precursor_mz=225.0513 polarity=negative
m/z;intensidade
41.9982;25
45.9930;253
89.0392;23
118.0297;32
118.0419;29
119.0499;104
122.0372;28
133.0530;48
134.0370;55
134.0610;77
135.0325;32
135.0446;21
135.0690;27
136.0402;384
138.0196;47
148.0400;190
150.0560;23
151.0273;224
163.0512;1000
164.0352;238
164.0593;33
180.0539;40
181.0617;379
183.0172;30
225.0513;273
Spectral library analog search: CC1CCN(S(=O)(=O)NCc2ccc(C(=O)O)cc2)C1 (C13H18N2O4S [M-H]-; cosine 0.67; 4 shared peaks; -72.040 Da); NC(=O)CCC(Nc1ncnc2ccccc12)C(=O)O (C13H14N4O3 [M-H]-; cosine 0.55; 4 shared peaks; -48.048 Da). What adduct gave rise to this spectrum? [M-H]-. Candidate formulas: C9H10N2O5 (-1.7 ppm), C9H16ClFOS (-3.8 ppm), C10H11FN2OS (+4.3 ppm); 8 CHNOPSFCl formulas within 5 ppm. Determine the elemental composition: C9H10N2O5. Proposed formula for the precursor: C9H9N2O5-. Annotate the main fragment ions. 181.0617 C8H9N2O3-; 163.0512 C8H7N2O2-; 136.0402 C7H6NO2-. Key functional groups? carboxylic acid, phenol, primary amine, nitro, benzene ring. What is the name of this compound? 3-Nitro-L-tyrosine. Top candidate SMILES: NC(Cc1ccc(O)c([N+](=O)[O-])c1)C(=O)O. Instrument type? Orbitrap ID-X. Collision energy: merged NCE 20/30/60.
